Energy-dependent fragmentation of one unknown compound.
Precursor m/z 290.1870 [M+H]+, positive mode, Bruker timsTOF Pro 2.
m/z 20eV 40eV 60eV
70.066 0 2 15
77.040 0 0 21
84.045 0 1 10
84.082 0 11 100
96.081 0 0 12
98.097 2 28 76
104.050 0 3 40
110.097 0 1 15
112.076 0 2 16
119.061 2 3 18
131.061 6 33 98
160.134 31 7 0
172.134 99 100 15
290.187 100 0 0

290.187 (C16H24N3O2+) rules the low-energy spectrum, and 84.082 (C5H10N+) rules the high-energy one.
Question: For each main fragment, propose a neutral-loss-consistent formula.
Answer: 172.134 C9H18NO2+; 160.134 C8H18NO2+; 131.061 C8H7N2+; 119.061 C7H7N2+; 112.076 C6H10NO+; 110.097 C7H12N+; 104.050 C7H6N+; 98.097 C6H12N+
Question: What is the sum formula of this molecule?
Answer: C16H23N3O2
Question: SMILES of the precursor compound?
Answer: COCC1CN(Cc2nc3ccccc3[nH]2)CC(C)(C)O1
